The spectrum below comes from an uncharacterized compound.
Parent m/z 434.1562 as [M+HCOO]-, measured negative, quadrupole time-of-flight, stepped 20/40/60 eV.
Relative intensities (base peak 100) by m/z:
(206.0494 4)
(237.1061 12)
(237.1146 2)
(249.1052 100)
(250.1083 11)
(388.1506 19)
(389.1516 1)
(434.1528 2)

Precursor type [M+HCOO]-; M(neutral) = 434.1562 - 44.9982 = 389.1580 Da.
Taking C20H24FN3O2S from the 104 candidates at 10 ppm (+1.7 ppm error, RDBE 10).
Interpreting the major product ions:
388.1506 C20H23FN3O2S-, loss of formic acid from the adduct (CH2O2)
249.1052 C13H14FN2O2-, loss of C8H11NO2S
237.1061 C12H17N2OS-, loss of C9H8FNO3
This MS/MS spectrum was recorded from CCCC(NC(=O)NCc1ccc(F)cc1)C(=O)N1CCc2sccc2C1, which has the formula C20H24FN3O2S.
